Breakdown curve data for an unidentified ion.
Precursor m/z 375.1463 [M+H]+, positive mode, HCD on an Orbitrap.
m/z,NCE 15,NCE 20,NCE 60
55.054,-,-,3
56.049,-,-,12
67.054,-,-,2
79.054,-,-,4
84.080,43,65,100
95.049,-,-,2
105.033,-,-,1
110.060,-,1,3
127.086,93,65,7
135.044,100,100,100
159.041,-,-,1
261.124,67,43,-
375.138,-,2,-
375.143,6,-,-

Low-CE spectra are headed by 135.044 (C8H7O2+); high-CE spectra are headed by 84.080 (C5H10N+).
Fragments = 261.124 C14H17N2O3+; 135.044 C8H7O2+; 127.086 C6H11N2O+; 84.080 C5H10N+; 56.049 C3H6N+
Formula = C18H19FN4O4
Smiles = O=C(NCc1ccc2c(c1)OCO2)N1CCCC(Oc2ncc(F)cn2)C1
